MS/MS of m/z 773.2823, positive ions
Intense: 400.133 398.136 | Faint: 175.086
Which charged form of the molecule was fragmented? [2M+Na]+
Uncharged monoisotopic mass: 375.1462
What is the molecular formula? C18H22ClN5O2
Enter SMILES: Cc1c(C(=O)NC2CCCOc3c(Cl)cccc32)nnn1C1CCNC1
Instrument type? Bruker timsTOF Pro 2
CE: stepped 20/40/60 eV
CCS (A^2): 264.3
